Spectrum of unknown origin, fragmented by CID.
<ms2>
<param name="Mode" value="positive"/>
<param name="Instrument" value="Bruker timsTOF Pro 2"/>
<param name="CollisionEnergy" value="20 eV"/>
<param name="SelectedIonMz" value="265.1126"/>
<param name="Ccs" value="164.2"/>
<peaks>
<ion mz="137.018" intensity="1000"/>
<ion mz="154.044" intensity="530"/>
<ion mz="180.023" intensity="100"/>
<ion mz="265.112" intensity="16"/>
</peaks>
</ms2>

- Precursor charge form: [M+H]+
- Formula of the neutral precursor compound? C12H16N4OS
- Output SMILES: C(NC(=O)NC1CC(C)C1)c1cn2ccsc2n1
